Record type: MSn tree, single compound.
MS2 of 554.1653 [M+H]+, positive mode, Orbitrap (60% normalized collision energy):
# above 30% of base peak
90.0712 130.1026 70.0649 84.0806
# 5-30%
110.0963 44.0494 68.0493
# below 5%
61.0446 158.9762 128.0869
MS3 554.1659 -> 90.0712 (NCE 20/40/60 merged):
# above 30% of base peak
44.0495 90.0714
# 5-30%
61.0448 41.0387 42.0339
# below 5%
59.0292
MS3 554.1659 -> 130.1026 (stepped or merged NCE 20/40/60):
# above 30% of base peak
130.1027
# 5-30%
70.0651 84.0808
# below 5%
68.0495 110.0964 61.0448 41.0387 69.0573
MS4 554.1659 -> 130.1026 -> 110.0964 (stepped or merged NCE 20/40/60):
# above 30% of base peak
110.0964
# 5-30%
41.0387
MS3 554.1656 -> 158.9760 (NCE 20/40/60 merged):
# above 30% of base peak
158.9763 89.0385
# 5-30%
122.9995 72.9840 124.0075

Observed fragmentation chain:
C31H31Cl2FNO3+ -(C27H22Cl2O3)-> C4H9FN+
C31H31Cl2FNO3+ -(C24H18Cl2O3)-> C7H13FN+ -(FH)-> C7H12N+
Q: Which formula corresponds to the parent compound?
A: C31H30Cl2FNO3
Q: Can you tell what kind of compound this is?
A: Phenylpropanoids and polyketides > Diarylheptanoids > Linear diarylheptanoids
Q: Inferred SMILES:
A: O=C(O)c1ccc2c(c1)CCCC(c1ccc(Cl)cc1Cl)=C2c1ccc(OC2CCN(CCCF)C2)cc1
Q: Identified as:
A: Amcenestrant
